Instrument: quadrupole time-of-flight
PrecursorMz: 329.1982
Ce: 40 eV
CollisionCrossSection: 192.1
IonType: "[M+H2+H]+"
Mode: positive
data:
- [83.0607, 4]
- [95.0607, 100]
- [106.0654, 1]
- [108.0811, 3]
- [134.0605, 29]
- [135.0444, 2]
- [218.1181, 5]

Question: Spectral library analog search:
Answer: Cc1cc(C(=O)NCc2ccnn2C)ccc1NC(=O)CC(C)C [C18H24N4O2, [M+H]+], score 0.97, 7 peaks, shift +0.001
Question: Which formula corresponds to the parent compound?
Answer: C18H22N4O2
Question: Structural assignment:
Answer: Cc1cc(C)cc(C(C)NC(=O)NCC(=O)Nc2cccnc2)c1
